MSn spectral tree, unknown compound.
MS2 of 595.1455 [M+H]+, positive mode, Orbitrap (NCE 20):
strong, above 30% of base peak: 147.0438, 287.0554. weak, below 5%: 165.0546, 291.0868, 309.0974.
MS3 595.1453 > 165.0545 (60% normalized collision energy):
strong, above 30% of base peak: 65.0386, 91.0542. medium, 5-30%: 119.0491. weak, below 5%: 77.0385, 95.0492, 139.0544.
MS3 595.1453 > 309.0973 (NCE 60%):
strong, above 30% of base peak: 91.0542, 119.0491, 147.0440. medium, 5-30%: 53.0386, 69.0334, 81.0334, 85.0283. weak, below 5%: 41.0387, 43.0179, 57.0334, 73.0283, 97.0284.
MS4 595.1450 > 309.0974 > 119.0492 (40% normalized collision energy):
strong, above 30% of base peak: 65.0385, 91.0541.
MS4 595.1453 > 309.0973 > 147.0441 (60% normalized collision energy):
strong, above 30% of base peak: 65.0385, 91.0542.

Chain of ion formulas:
C30H27O13+ -(C21H18O10)-> C9H9O3+
C30H27O13+ -(C15H10O6)-> C15H17O7+ -(C7H10O6)-> C8H7O+
C30H27O13+ -(C15H10O6)-> C15H17O7+ -(C6H10O5)-> C9H7O2+
{"formula": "C30H26O13", "smiles": "O=C(C=Cc1ccc(O)cc1)OCC1OC(Oc2ccc3c(=O)cc(-c4ccc(O)c(O)c4)oc3c2O)C(O)C(O)C1O"}
